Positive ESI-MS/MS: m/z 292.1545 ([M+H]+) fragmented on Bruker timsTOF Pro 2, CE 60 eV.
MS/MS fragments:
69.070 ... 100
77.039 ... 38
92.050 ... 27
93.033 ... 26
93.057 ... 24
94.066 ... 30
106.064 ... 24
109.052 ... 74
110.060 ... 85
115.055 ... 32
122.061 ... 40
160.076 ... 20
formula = C16H21NO4
name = 4-(4-cyclopentaneamidophenoxy)butanoic acid
smiles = O=C(O)CCCOc1ccc(NC(=O)C2CCCC2)cc1
